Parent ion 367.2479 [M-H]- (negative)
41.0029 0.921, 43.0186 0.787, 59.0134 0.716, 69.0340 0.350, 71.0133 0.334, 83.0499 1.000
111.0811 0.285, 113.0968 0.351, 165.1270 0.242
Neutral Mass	368.2563
Candidate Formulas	C15H37N4O4P (-0.2 ppm), C19H38F2O2S (-2.4 ppm), C21H36O5 (-3.0 ppm), C25H36S (+3.8 ppm), C15H34F2N6S (+4.9 ppm); 13 CHNOPSFCl formulas within 5 ppm
Formula	C21H36O5
Precursor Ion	C21H35O5-
Diagnostic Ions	59.0134 = acetate or sugar cross-ring ion
Name	Carboprost
Smiles	CCCCCC(C)(O)C=CC1C(O)CC(O)C1CC=CCCCC(=O)O
Instrument	Orbitrap ID-X
Collision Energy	NCE 60
